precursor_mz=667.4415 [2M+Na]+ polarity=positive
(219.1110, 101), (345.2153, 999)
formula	C18H30N2O3
fragments	345.2153 C18H30N2NaO3+; 219.1110 C10H16N2NaO2+
groups	amide; alcohol
smiles	CC(=O)NC(CC1CCC1)C(=O)N1CCC12CCC(CO)CC2
instrument	Bruker timsTOF Pro 2
collision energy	stepped 20/40/60 eV
ccs	261.7
